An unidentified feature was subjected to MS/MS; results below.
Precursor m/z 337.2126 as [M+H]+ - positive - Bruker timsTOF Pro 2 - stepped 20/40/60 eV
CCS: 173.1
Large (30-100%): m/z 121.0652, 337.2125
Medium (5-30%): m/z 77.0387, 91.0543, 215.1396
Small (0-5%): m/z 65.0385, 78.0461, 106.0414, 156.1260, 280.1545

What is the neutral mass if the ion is [M+H]+? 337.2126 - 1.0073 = 336.2053 Da.
Formula: C18H28N2O4, +1.2 ppm, RDBE 6 (one of 25 candidates at 10 ppm).
Top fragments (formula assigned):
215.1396 C10H19N2O3+, loss of C8H10O
121.0652 C8H9O+, loss of C10H20N2O3
91.0543 C7H7+, loss of C11H22N2O4; benzyl/tropylium
78.0461 C6H6+, loss of C12H23N2O4
77.0387 C6H5+, loss of C12H24N2O4; phenyl
Give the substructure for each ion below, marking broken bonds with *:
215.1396 *OCC(=O)N1CC(C)N(CCO)C(C)C1
121.0652 *Cc1cccc(OC)c1
91.0543 *Cc1cccc(*)c1
78.0461 *c1cccc(*)c1
Structure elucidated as c1(OC)cccc(COCC(=O)N2CC(C)N(CCO)C(C)C2)c1; its formula is C18H28N2O4.
